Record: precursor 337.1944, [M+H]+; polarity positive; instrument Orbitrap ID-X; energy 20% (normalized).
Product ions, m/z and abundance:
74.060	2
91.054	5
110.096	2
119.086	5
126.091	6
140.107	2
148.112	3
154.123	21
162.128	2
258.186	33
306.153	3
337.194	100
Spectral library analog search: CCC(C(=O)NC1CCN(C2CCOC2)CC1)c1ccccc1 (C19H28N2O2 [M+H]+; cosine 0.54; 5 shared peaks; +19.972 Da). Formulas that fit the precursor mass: C18H28N2O2S (-0.1 ppm), C16H22F2N6 (-0.8 ppm), C17H30ClFO3 (+1.1 ppm), C26H24 (-2.0 ppm); 16 CHNOPSFCl formulas within 5 ppm. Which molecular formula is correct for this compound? C18H28N2O2S. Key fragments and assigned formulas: 258.186 C17H24NO+, 154.123 C9H16NO+, 126.091 C7H12NO+. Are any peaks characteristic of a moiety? 91.054 = benzyl/tropylium. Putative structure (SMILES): CN=S1(=O)CCC2(CC1)CN(CC(C)c1ccccc1)CCO2.
